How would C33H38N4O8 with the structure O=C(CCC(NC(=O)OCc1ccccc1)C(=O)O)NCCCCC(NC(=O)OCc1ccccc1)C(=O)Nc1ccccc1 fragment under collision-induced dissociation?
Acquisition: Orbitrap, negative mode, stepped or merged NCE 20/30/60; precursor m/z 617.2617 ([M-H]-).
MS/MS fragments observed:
92.050:54[C6H6N-] 109.040:59[C5H5N2O-] 117.045:37[C7H5N2-] 127.051:152[C5H7N2O2-] 208.108:39 357.155:999 401.145:241[C19H21N4O6-] 509.202:96[C26H29N4O7-]
